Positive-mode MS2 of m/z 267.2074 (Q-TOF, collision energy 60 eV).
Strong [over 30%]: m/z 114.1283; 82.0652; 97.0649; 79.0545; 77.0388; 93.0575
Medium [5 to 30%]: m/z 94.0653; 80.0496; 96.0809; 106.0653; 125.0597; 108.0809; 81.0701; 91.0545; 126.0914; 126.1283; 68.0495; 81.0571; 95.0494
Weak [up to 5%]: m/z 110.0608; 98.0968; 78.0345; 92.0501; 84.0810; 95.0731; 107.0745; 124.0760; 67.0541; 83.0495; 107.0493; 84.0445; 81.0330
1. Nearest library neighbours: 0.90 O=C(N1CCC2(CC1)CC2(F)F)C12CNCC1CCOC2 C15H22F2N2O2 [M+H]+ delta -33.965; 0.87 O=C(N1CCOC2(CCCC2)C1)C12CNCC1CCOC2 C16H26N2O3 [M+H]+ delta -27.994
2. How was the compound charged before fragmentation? [M+H]+
3. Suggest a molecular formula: C15H26N2O2
4. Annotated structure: CC1(C)CCN(C(=O)C23CNCC2CCOC3)CC1
